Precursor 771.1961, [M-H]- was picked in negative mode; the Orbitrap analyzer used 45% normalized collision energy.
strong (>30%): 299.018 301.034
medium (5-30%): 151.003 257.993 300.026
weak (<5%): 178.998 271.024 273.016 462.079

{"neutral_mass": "772.2062", "fragments": "301.034 C15H9O7-, 300.026 C15H8O7-, 299.018 C15H7O7-", "formula": "C33H40O21", "smiles": "CC1OC(Oc2c(-c3ccc(O)c(O)c3)oc3cc(OC4OC(CO)C(O)C(O)C4O)cc(O)c3c2=O)C(O)C(O)C1OC1OC(CO)C(O)C(O)C1O"}
